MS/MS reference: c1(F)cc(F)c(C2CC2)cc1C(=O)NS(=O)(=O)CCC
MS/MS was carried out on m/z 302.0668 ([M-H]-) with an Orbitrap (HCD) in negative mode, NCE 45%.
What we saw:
-----
302.0648 -- 64
197.0403 -- 24
176.0504 -- 40
153.0510 -- 565
151.0553 -- 329
133.0448 -- 993
105.0006 -- 22
100.0396 -- 21
63.9617 -- 57
61.9699 -- 22
41.9980 -- 999
-----
